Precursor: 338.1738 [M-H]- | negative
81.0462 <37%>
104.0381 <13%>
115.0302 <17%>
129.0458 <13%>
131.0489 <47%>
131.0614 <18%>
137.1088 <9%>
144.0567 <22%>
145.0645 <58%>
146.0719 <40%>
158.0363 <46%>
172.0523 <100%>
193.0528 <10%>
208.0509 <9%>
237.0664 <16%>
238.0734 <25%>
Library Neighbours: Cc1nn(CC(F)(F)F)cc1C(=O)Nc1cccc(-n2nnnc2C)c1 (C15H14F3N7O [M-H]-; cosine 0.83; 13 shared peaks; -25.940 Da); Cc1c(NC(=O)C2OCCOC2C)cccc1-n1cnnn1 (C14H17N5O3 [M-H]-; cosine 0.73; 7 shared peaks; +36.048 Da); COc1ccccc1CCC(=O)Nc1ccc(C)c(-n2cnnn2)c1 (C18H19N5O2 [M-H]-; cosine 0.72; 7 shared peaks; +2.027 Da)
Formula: C17H21N7O
Fragments: 146.0719 C8H8N3-; 144.0567 C8H6N3-; 81.0462 C4H5N2-
Smiles: Cc1nn(C(C)(C)C)cc1C(=O)Nc1cccc(-n2nnnc2C)c1
Instrument: Bruker timsTOF Pro 2
Collision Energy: 60 eV
Ccs: 194.9
